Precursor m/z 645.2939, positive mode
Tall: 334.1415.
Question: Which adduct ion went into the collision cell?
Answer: [2M+Na]+
Question: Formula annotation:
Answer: C19H21NO3
Question: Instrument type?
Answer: Bruker timsTOF Pro 2
Question: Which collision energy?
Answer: 20 eV
Question: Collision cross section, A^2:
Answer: 257.5
